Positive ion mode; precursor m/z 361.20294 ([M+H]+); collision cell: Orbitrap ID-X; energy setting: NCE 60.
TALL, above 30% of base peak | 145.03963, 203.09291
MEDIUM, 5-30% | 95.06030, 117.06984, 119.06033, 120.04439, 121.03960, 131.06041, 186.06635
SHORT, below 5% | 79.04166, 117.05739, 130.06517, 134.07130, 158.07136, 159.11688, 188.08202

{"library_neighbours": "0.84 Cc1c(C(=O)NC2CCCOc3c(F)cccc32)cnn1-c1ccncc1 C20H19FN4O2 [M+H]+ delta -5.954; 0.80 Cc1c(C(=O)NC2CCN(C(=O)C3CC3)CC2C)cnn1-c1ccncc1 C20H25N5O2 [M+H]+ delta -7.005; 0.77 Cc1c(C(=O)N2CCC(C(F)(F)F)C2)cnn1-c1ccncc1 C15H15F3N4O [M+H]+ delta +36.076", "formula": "C22H24N4O", "rdbe": "13", "groups": "amide; benzene ring; pyridine; pyrazole", "smiles": "Cc1c(C(=O)NC(C)c2ccc3c(c2)CCCC3)cnn1-c1ccncc1"}
